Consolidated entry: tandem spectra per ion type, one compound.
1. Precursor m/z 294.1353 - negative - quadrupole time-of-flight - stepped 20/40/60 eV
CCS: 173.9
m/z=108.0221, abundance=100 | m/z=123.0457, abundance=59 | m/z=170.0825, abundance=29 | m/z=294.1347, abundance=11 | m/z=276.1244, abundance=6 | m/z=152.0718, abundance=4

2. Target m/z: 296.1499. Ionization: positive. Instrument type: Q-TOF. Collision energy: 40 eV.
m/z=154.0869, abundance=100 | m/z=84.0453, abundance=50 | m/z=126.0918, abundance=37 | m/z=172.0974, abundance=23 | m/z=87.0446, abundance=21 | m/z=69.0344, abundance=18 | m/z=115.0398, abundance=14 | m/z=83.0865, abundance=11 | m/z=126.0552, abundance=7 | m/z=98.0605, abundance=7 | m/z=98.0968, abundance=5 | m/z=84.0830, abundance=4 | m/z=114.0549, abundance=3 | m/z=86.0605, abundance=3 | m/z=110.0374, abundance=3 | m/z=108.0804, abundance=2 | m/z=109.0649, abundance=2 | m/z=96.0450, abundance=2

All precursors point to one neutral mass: 295.1426 from 294.1353 as [M-H]-, 295.1426 from 296.1499 as [M+H]+.
{"formula": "C15H21NO5", "fragments": "from the [M+H]+ precursor, 172.0974 C8H14NO3+, 154.0869 C8H12NO2+, 126.0918 C7H12NO+, 87.0446 C4H7O2+, 84.0453 C4H6NO+", "smiles": "COc1ccccc1OC(C)CNC(=O)C(C)CC(=O)O"}
